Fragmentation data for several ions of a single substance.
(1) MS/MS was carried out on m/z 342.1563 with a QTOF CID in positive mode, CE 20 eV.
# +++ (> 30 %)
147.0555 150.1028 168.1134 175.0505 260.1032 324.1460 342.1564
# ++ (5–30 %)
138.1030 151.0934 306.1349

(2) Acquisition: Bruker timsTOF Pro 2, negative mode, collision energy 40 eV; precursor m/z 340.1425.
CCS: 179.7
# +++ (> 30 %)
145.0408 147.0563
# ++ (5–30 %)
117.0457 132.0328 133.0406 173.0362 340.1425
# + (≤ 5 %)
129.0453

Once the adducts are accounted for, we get 341.1490 from 342.1563 as [M+H]+, 341.1498 from 340.1425 as [M-H]-.
Q: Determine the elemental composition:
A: C17H19N5O3
Q: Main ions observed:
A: from the [M-H]- precursor, 173.0362 C9H5N2O2-; 147.0563 C8H7N2O-; 145.0408 C8H5N2O-; 133.0406 C7H5N2O-; 117.0457 C7H5N2-
Q: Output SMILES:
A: Cn1nccc1C1OCCC1NC(=O)Cn1c(=O)[nH]c2ccccc21
Q: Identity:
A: N-[(2S,3S)-2-(1-methyl-1H-pyrazol-5-yl)oxolan-3-yl]-2-(2-oxo-2,3-dihydro-1H-1,3-benzodiazol-1-yl)acetamide
